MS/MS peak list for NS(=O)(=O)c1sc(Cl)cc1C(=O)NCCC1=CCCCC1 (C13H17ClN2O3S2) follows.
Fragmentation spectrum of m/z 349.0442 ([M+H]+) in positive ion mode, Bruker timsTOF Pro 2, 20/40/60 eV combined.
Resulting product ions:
big peaks [30-100%] at m/z 109.101 [C8H13+] 223.924 [C5H3ClNO3S2+] 349.045 [C13H18ClN2O3S2+].
mid-size peaks [5-30%] at m/z 67.054 [C5H7+] 81.070 [C6H9+] 87.995 104.956 131.967 [C4H3ClNS+] 240.951 [C5H6ClN2O3S2+] 252.951 [C6H6ClN2O3S2+] 332.017 [C13H15ClNO3S2+].
small peaks [0-5%] at m/z 147.962 159.962 [C5H3ClNOS+].
